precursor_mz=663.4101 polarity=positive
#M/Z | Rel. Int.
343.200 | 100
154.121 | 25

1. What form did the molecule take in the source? [2M+Na]+
2. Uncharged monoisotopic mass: 320.2100
3. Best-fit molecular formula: C18H28N2O3
4. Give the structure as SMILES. CC(C)N(CC(C)(C)O)C(=O)NCC1CCOc2ccccc21
5. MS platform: Bruker timsTOF Pro 2
6. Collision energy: 40 eV
7. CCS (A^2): 249.7
